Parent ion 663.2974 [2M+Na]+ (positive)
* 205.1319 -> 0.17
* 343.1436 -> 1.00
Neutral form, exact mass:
320.1536
Molecular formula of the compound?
C17H21FN2O3
Structure, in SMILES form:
O=C(NC1(C(=O)NCC2CC2)CCCC1)c1c(O)cccc1F
Instrument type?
Bruker timsTOF Pro 2
Collision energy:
40 eV
Collision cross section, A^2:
250.7
